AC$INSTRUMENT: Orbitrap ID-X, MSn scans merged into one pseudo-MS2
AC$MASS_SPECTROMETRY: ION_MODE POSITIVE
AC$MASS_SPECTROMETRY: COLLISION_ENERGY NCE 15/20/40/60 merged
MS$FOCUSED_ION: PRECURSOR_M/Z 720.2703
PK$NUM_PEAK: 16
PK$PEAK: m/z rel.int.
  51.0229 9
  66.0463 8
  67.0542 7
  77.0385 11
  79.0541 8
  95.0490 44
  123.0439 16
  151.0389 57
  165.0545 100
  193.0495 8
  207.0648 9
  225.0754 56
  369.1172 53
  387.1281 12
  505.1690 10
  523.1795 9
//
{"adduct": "[M+NH4]+", "formula": "C31H42O18", "smiles": "COC(=O)C1=COC(OC2OC(CO)C(O)C(O)C2O)C(=CC)C1CC(=O)OCC1OC(OCCc2ccc(O)c(O)c2)C(O)C(O)C1O", "name": "Neonuezhenide", "reported_from": "Ligustrum lucidum, Ligustrum japonicum"}
